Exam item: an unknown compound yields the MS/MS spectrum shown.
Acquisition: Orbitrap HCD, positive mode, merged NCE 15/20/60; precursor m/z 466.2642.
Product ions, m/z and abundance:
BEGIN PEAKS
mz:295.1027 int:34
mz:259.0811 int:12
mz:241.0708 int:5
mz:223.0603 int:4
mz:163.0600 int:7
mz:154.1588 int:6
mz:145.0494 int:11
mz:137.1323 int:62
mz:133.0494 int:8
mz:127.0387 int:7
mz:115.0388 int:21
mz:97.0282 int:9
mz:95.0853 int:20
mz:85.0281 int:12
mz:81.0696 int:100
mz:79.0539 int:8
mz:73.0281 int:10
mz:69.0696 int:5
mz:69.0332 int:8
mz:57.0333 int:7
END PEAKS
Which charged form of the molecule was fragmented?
[M+NH4]+
Assigned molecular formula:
C21H36O10
Name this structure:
(R)-Linalyl beta-vicianoside
Any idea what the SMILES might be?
C(CC=C(C)C)C(C)(C=C)OC1OC(COC2OCC(O)C(O)C2O)C(O)C(O)C1O
Biological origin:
Vincetoxicum mongolicum
